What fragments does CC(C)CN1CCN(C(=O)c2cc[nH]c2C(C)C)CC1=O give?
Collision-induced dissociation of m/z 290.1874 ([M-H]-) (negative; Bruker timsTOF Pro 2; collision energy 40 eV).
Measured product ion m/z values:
strong (>30%): 290.187
medium (5-30%): 108.082 155.119 153.103 136.077 121.053 262.192 190.075
weak (<5%): 274.156 107.051 70.030 191.121 98.097 162.043
